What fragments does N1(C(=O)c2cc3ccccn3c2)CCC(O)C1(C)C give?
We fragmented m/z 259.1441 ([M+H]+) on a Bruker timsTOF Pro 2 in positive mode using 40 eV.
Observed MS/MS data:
high [> 30 %]: 116.050, 144.045. mid [5–30 %]: 81.071, 89.039, 118.065, 124.076. low [≤ 5 %]: 79.056.
